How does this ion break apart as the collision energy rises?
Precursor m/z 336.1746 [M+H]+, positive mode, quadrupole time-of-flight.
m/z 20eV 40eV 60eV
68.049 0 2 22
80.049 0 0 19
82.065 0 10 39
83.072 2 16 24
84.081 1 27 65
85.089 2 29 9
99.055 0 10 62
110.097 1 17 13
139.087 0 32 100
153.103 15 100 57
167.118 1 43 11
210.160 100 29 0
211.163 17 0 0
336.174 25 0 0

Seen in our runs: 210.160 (C11H20N3O+) tops the low-energy scan, 139.087 (C7H11N2O+) tops the high-energy scan.
Fragments	210.160 C11H20N3O+; 167.118 C9H15N2O+; 153.103 C8H13N2O+; 139.087 C7H11N2O+; 110.097 C7H12N+; 99.055 C4H7N2O+; 85.089 C5H11N+; 84.081 C5H10N+
Formula	C17H25N3O2S
Smiles	C(CS(=O)c1ccccc1)N1CCC(N2CCN(C)C2=O)CC1
